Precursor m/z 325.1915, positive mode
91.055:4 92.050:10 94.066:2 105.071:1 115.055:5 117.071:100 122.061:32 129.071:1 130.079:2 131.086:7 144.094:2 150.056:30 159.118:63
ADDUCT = [M+H]+
FORMULA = C20H24N2O2
FRAGMENTS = 159.118 C12H15+; 122.061 C7H8NO+; 117.071 C9H9+
NAME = N-(2,2-dimethyl-1,2,3,4-tetrahydronaphthalen-1-yl)-2-(3-methyl-2-oxo-1,2-dihydropyridin-1-yl)acetamide
SMILES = Cc1cccn(CC(=O)NC2c3ccccc3CCC2(C)C)c1=O
INSTRUMENT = Bruker timsTOF Pro 2
COLLISION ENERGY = 40 eV
CCS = 181.8
